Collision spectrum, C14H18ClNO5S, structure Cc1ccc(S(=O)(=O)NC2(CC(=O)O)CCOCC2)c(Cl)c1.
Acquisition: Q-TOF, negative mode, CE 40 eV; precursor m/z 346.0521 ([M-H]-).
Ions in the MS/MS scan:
above 30% of base peak: 203.9893. 5-30%: 168.0121,140.0271,77.9660. below 5%: 104.0505.
